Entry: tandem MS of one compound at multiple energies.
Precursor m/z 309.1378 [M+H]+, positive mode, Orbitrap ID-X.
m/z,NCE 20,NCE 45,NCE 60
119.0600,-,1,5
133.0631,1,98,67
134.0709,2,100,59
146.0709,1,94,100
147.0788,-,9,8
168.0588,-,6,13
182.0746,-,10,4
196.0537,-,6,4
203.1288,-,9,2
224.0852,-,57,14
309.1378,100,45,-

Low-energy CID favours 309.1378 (C14H21N4O2S+), whereas high-energy CID favours 146.0709 (C8H8N3+).
Formula: C14H20N4O2S
Smiles: CCCS(=O)(=O)N1CCN(c2nc3ccccc3[nH]2)CC1
